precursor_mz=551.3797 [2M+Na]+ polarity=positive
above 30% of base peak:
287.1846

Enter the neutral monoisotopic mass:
264.1950
Suggest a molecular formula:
C14H24N4O
Precursor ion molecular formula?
C28H48N8NaO2+
MS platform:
Bruker timsTOF Pro 2
Energy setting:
20 eV
CCS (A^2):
225.3
